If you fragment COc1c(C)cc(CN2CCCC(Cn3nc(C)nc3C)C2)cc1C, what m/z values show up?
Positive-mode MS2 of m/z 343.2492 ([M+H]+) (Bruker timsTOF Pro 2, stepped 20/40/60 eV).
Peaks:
79.0544:3[C6H7+] 91.0546:5[C7H7+] 105.0703:10[C8H9+] 133.0652:3[C9H9O+] 134.0728:6[C7H8N3+] 149.0967:100[C10H13O+] 246.1857:4[C16H24NO+] 343.2501:13[C20H31N4O+]
Collision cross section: 188.5
